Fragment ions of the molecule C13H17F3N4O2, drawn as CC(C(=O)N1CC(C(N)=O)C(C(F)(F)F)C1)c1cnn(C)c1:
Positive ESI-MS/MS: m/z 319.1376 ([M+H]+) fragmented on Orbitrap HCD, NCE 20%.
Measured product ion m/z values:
	109.076 / 100 = C6H9N2+
	137.071 / 10 = C7H9N2O+
	183.074 / 39 = C6H10F3N2O+
	319.138 / 25 = C13H18F3N4O2+
